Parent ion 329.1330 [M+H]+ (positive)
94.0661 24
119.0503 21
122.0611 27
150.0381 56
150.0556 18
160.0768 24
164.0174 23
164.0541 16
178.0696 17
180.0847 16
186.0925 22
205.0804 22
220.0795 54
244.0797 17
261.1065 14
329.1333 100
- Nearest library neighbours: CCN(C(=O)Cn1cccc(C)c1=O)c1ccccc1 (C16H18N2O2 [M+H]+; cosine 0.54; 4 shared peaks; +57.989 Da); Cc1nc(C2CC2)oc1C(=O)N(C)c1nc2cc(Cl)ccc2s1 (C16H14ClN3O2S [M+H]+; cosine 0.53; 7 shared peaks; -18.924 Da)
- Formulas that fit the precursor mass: C9H21ClN6O5 (-1.4 ppm), C16H14F2N6 (+2.8 ppm), C18H20N2O2S (+3.6 ppm), C20H18F2O2 (-5.4 ppm), C23H20S (-8.7 ppm); 57 CHNOPSFCl formulas within 10 ppm
- Elemental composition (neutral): C18H20N2O2S
- Fragment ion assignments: 150.0381 C8H8NS+, 122.0611 C7H8NO+, 94.0661 C6H8N+
- Groups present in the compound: amide, thioether, benzene ring
- Predicted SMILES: Cc1ccc2c(c1)SCCCN2C(=O)c1oc(C2CC2)nc1C
- Which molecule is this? 5-(2-cyclopropyl-4-methyl-1,3-oxazole-5-carbonyl)-8-methyl-2,3,4,5-tetrahydro-1,5-benzothiazepine
- Instrument: Bruker timsTOF Pro 2
- Which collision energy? 40 eV
- Collision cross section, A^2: 174.7
